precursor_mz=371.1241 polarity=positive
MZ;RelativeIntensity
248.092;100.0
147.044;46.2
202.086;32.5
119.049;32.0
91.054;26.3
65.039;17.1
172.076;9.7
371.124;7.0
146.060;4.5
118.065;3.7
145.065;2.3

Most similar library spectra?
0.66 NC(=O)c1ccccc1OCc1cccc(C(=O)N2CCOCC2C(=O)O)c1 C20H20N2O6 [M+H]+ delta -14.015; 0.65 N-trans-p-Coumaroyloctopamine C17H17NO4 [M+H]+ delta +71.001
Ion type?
[M]+
Candidate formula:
C19H19N2O6+
Exercise: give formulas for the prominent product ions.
248.092 C13H14NO4+, 202.086 C12H12NO2+, 147.044 C9H7O2+
Precursor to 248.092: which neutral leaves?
C6H5NO2
Class-specific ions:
147.044 = coumaroyl acylium; 91.054 = benzyl/tropylium
Chemotaxonomic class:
Amino acids, peptides, and analogues
Structure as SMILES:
O=C(C=Cc1ccc(O)cc1)NC(CC[n+]1cccc(C(=O)O)c1)C(=O)O
Which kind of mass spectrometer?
Orbitrap ID-X, MSn scans merged into one pseudo-MS2
CE:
merged NCE 15/20/40/60
